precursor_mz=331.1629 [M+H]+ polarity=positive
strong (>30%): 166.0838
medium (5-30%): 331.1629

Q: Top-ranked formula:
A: C16H21F3N2O2
Q: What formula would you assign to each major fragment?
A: 166.0838 C7H11F3N+
Q: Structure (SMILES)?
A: c1cc(NC(=O)CN2CCC(C(F)(F)F)CC2)ccc1OCC
Q: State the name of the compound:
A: N-(4-ethoxyphenyl)-2-[4-(trifluoromethyl)piperidin-1-yl]acetamide
Q: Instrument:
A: Orbitrap ID-X
Q: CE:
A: NCE 30
